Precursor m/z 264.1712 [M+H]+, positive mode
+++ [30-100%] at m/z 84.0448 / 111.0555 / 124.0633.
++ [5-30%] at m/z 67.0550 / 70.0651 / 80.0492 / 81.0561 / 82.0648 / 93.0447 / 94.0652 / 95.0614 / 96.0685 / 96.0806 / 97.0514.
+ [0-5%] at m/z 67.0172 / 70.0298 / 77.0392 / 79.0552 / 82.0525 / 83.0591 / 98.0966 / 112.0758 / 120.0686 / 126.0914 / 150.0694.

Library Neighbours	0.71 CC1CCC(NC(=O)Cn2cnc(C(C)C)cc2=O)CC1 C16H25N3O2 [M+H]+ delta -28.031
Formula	C14H21N3O2
Smiles	Cc1cc(O)nc(CN2CC(C)OC3(CCC3)C2)n1
Name	6-methyl-2-({6-methyl-5-oxa-8-azaspiro[3.5]nonan-8-yl}methyl)pyrimidin-4-ol
Instrument	Bruker timsTOF Pro 2
Collision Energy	60 eV
Ccs	160.7
